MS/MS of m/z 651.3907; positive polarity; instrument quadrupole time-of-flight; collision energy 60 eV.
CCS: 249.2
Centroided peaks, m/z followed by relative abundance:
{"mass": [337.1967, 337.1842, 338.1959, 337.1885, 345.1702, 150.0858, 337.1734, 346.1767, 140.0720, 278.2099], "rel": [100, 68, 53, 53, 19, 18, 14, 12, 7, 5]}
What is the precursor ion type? [2M+Na]+. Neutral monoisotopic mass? 314.1994. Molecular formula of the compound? C19H26N2O2. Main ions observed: 337.1885 C19H26N2NaO2+, 140.0720 C7H10NO2+. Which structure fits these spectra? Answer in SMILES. O1CCC2(CCN(C(=O)NCC3(c4ccccc4C)CC3)C2)C1.
